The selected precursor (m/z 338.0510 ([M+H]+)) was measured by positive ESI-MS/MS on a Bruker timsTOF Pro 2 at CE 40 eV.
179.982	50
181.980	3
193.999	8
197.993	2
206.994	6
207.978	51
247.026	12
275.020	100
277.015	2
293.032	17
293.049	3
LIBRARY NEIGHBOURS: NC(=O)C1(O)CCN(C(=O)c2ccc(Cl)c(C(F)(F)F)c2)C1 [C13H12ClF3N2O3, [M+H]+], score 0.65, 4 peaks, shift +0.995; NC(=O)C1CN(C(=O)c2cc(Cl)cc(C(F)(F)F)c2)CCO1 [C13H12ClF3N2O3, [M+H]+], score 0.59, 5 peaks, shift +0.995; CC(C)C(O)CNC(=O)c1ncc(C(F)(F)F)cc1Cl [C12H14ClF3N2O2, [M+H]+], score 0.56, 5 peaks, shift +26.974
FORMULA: C12H11ClF3N3O3
FRAGMENTS: 293.032 C11H9ClF3N2O2+, 275.020 C11H7ClF3N2O+, 207.978 C7H2ClF3NO+, 206.994 C7H3ClF3N2+, 179.982 C6H2ClF3N+
SMILES: NC(=O)C1(NC(=O)c2ncc(C(F)(F)F)cc2Cl)CCOC1
